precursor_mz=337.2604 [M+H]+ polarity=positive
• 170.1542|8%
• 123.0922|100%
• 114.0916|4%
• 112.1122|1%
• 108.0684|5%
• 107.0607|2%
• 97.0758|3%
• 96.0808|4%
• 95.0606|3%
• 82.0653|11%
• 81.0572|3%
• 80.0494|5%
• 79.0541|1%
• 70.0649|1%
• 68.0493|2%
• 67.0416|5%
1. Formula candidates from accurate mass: C18H32N4O2 (+1.8 ppm), C16H37N2O3P (-3.1 ppm), C16H31F3N4 (+9.0 ppm); 13 CHNOPSFCl formulas within 10 ppm
2. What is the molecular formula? C18H32N4O2
3. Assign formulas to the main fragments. 170.1542 C10H20NO+; 123.0922 C7H11N2+; 114.0916 C6H12NO+; 108.0684 C6H8N2+; 96.0808 C6H10N+; 82.0653 C5H8N+; 80.0494 C5H6N+; 67.0416 C4H5N+
4. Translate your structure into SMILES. Cc1nn(C)cc1C(C)NC(=O)C(C(C)C)N1CC(C)OC(C)C1
5. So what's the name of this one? N-[1-(1,3-dimethyl-1H-pyrazol-4-yl)ethyl]-2-(2,6-dimethylmorpholin-4-yl)-3-methylbutanamide
6. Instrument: Bruker timsTOF Pro 2
7. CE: 60 eV
8. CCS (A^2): 186.9
